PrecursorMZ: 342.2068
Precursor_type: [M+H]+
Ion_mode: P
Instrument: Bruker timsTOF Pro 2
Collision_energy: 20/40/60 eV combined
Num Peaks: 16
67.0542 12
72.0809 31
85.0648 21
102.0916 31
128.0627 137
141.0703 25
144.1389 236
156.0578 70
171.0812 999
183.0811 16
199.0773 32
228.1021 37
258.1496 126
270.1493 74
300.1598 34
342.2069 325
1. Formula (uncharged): C21H27NO3
2. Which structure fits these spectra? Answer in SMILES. COc1ccc2cccc(CC(=O)N(C(C)C)C3CCOCC3)c2c1
